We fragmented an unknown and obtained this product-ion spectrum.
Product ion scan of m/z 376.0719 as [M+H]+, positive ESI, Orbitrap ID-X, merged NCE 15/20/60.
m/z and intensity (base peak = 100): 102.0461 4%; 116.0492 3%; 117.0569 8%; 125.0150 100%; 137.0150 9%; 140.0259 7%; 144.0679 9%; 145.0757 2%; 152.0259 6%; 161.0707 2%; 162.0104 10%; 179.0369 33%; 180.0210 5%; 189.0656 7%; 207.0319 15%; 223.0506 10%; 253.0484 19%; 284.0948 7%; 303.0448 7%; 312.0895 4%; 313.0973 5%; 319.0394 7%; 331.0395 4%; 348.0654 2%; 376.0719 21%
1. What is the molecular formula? C17H15Cl2N5O
2. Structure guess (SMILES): O=C(Nc1ccc(C)cc1Cl)c1nnn(Cc2ccccc2Cl)c1N
